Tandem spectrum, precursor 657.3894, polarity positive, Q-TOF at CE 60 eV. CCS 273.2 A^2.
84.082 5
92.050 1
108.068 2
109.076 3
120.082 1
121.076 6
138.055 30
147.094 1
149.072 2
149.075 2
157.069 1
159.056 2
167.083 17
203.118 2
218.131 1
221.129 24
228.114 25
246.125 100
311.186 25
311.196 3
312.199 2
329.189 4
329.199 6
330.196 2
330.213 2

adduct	[2M+H]+
formula	C18H24N4O2
fragments	329.199 C18H25N4O2+, 311.186 C18H23N4O+, 246.125 C13H16N3O2+, 228.114 C13H14N3O+, 221.129 C12H17N2O2+, 167.083 C8H11N2O2+, 138.055 C7H8NO2+, 121.076 C7H9N2+
smiles	CCCc1nc(C(=O)N(Cc2ccccn2)C2CCNCC2)co1
